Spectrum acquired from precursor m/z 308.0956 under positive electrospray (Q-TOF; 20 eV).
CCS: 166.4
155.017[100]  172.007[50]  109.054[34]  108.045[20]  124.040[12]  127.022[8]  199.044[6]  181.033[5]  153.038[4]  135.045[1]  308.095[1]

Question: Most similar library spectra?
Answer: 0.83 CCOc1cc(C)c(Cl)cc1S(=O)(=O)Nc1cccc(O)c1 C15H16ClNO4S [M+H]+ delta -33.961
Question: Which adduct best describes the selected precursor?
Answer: [M+H]+
Question: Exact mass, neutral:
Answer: 307.0878
Question: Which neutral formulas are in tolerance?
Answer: C15H17NO4S (+1.6 ppm), C16H13N5S (-2.7 ppm), C13H14FN5OS (-6.5 ppm), C7H13F4N5O4 (-6.7 ppm); 47 CHNOPSFCl formulas within 10 ppm
Question: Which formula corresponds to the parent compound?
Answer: C15H17NO4S
Question: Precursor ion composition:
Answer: C15H18NO4S+
Question: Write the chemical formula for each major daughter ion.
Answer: 172.007 C6H6NO3S+, 155.017 C7H7O2S+, 109.054 C6H7NO+
Question: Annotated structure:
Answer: CCOc1ccc(C)cc1S(=O)(=O)Nc1cccc(O)c1
